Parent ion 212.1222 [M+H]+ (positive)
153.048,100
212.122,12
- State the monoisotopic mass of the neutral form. 211.1143
- Determine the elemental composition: C10H17N3S
- Class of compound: Organonitrogen compounds / Amines
- What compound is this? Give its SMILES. CCCNC1CCc2nc(N)sc2C1
- Instrument: Orbitrap ID-X
- Energy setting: NCE 20
